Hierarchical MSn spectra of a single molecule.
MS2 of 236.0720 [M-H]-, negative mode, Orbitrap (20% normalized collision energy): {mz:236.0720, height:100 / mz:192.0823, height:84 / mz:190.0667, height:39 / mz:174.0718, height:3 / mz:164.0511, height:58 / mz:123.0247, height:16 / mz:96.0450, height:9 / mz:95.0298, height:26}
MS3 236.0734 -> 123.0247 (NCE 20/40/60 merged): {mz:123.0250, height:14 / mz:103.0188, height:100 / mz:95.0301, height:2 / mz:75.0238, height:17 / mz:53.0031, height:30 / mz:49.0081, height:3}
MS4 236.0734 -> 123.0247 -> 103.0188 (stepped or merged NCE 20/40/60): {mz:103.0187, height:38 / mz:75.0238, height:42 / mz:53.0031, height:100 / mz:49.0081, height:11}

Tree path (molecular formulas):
C12H11FNO3- -(C5H7NO2)-> C7H4FO- -(FH)-> C7H3O-
FORMULA: C12H12FNO3
SMILES: O=C(O)C1CCCN1C(=O)c1ccc(F)cc1
